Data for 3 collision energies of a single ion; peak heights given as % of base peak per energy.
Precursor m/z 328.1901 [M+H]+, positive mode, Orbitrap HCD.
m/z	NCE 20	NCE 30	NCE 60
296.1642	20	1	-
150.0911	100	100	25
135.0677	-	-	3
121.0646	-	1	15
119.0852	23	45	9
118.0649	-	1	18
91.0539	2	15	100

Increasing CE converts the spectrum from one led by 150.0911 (C9H12NO+) to one led by 91.0539 (C7H7+).
fragments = 296.1642 C19H22NO2+; 150.0911 C9H12NO+; 121.0646 C8H9O+; 119.0852 C9H11+; 118.0649 C8H8N+; 91.0539 C7H7+
formula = C20H25NO3
smiles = C(=O)(NCC(OC)c1ccccc1OC)C(CC)c1ccccc1
